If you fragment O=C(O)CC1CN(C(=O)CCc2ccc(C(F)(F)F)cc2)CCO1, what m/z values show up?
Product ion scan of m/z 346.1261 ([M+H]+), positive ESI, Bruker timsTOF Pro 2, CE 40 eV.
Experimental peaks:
m/z	82.065	85.029	86.061	100.076	110.061	128.072	133.046	146.082	153.052	159.042	173.058
RelativeIntensity	4	7	43	10	7	68	30	14	53	7	100
assignment	C5H8N+	C4H5O2+	C4H8NO+	C5H10NO+	C6H8NO+	C6H10NO2+	-	C6H12NO3+	-	C8H6F3+	C9H8F3+
Ion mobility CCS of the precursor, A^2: 168.5
